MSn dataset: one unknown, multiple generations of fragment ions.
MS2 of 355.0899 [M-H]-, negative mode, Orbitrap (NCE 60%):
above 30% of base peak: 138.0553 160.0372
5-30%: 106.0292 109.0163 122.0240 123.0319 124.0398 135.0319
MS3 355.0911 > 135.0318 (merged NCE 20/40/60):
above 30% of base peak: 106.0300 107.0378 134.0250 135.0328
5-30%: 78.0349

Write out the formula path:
C16H14F3N2O4- -(C9H9F3NO2)-> C7H5NO2-
Neutral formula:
C16H15F3N2O4
Deduced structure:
c1cc(NC(=O)Cn2cc(OC)c(=O)cc2CO)cc(C(F)(F)F)c1
